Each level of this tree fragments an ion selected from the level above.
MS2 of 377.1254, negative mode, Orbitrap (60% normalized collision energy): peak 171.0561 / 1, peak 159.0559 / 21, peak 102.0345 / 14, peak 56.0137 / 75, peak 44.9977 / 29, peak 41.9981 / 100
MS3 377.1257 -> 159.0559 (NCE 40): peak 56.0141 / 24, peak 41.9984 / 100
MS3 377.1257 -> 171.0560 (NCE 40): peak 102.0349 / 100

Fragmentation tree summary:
C20H17N4O4- -(C11H10N2O3)-> C9H7N2O-
C20H17N4O4- -(C10H10N2O3)-> C10H7N2O-
- Adduct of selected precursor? [M+HCOO]-
- Assigned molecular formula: C19H16N4O2
- Please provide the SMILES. CC(Cc1nc(-c2ccccc2)no1)NC(=O)c1cccc(C#N)c1
